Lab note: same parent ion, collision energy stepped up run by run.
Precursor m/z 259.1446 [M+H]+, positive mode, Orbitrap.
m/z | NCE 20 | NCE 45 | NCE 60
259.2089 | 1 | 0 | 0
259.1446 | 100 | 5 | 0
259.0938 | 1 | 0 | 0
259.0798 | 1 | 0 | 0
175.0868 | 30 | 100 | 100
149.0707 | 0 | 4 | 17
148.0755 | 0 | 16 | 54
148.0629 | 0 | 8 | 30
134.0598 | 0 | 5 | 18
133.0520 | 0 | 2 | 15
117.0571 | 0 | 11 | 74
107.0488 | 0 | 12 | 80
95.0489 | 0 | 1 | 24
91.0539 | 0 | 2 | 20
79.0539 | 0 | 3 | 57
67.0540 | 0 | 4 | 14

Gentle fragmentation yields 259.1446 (C15H19N2O2+) as the main ion, while stronger fragmentation makes 175.0868 (C10H11N2O+) the main ion.
Annotated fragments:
175.0868 C10H11N2O+, 149.0707 C8H9N2O+, 148.0629 C8H8N2O+, 134.0598 C8H8NO+, 133.0520 C8H7NO+, 107.0488 C7H7O+, 95.0489 C6H7O+, 91.0539 C7H7+
What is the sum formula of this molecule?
C15H18N2O2
What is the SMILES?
Cc1cccc2nc(N3CCOCC4(CC4)C3)oc12
